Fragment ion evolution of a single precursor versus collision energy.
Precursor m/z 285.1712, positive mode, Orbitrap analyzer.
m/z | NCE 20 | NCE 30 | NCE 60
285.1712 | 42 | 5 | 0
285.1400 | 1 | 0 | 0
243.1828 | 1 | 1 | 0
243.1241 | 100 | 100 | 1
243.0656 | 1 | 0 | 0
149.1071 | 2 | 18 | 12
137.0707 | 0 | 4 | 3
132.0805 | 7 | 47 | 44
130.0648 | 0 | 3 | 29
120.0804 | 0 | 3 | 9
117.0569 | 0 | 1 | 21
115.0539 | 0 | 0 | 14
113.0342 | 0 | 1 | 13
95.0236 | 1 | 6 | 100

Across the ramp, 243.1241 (C13H15N4O+) is the base peak at the low end and 95.0236 (C4H3N2O+) at the high end.
- Precursor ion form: [M+H]+
- Fragmentation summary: 243.1241 C13H15N4O+; 149.1071 C9H13N2+; 132.0805 C9H10N+; 130.0648 C9H8N+; 117.0569 C8H7N+; 115.0539 C9H7+; 95.0236 C4H3N2O+
- What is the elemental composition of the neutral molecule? C16H20N4O
- Propose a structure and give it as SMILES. CC(C)n1nccc1C(=O)N1CCCC1c1cccnc1
